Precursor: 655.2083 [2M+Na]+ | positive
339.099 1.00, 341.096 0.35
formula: C16H17ClN4O
instrument: Bruker timsTOF Pro 2
collision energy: stepped 20/40/60 eV
ccs: 253.7
